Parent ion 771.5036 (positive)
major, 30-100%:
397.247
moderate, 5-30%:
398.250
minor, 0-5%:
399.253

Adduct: [2M+Na]+
Formula: C22H34N2O3
Instrument: Bruker timsTOF Pro 2
Collision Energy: 60 eV
Ccs: 282.2
